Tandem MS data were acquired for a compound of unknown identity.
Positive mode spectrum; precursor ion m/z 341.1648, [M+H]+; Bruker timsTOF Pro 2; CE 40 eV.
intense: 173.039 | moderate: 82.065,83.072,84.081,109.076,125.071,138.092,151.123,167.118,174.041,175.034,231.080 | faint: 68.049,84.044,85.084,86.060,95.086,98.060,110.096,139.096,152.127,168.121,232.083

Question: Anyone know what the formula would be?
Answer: C15H24N4O3S
Question: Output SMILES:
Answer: S(=O)(=O)(c1c(C)nn(C)c1C)N1CCCC(N2CCCC2=O)C1
